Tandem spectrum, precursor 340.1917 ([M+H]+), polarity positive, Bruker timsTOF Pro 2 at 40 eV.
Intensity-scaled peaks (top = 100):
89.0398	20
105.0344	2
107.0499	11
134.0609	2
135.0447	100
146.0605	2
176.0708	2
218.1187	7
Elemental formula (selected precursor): C21H26NO3+
Which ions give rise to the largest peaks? 218.1187 C13H16NO2+, 135.0447 C8H7O2+, 107.0499 C7H7O+, 89.0398 C7H5+
The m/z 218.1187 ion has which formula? C13H16NO2+
What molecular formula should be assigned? C21H25NO3
In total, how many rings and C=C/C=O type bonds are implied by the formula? 10
What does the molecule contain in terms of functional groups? amide; alcohol; benzene ring; piperidine
Q: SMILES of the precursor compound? Cc1cccc(C)c1OC1CCN(C(=O)c2cccc(CO)c2)CC1
